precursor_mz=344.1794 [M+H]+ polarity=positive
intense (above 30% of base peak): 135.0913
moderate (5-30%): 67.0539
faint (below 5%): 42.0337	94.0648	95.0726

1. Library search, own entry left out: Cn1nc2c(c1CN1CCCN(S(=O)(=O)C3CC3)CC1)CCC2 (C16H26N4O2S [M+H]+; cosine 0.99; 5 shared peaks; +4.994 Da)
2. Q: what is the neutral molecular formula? C19H25N3OS
3. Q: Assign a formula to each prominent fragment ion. 135.0913 C8H11N2+, 94.0648 C6H8N+, 67.0539 C5H7+
4. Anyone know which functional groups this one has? amide, thiophene, pyrazole
5. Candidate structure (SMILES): Cn1nc(CN(C(=O)Cc2cccs2)C2CCCC2)c2c1CCC2
6. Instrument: Orbitrap ID-X
7. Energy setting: NCE 60%
